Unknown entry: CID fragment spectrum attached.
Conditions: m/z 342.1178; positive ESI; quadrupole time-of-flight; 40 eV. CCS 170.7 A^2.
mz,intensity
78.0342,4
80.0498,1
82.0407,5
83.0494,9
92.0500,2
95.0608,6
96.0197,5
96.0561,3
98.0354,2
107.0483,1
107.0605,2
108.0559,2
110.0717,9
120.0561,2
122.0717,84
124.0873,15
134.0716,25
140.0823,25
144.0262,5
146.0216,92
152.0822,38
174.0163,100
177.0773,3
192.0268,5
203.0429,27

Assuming [M+H]+, subtracting the adduct gives 342.1178 - 1.0073 = 341.1105 Da for the neutral.
Formula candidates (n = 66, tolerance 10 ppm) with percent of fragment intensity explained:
C14H14F3N5O2 +1.7 ppm, 100%
C10H16N9O3P -2.5 ppm, 100%
C9H15ClF3N9 +4.2 ppm, 100%
C16H15N5O4 -5.5 ppm, 100%
The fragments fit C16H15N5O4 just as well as C14H14F3N5O2, but the true formula is C14H14F3N5O2 (+1.7 ppm, RDBE 9).
My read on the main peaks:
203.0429 C8H6F3N2O+, loss of C6H9N3O
174.0163 C7H3F3NO+, loss of C7H12N4O
152.0822 C7H10N3O+, loss of C7H5F3N2O
146.0216 C6H3F3N+, loss of C8H12N4O2
140.0823 C6H10N3O+, loss of C8H5F3N2O
134.0716 C7H8N3+, loss of C7H7F3N2O2
124.0873 C6H10N3+, loss of C8H5F3N2O2
122.0717 C6H8N3+, loss of C8H7F3N2O2
83.0494 C5H7O+, loss of C9H8F3N5O
Which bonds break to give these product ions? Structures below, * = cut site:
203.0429 *CNC(=O)c1ncccc1C(F)(F)F
174.0163 *C(=O)c1ncccc1C(F)(F)F
152.0822 *CC1CCOC1c1ncn[nH]1
146.0216 *c1ncccc1C(F)(F)F
Verdict: O=C(NCC1CCOC1c1ncn[nH]1)c1ncccc1C(F)(F)F (formula C14H14F3N5O2).
